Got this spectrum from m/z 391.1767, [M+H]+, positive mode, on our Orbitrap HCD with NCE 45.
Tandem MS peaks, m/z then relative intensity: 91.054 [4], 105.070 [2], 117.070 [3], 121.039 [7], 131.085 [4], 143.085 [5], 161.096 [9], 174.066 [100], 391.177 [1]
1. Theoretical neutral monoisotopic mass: 390.1692
2. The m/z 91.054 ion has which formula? C7H7+
3. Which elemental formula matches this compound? C22H22N4O3
4. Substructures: amide, benzene ring, pyridine
5. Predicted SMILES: O=C(N1CC(c2nc(-c3ccncc3)no2)C1)C1(c2ccccc2)CCOCC1
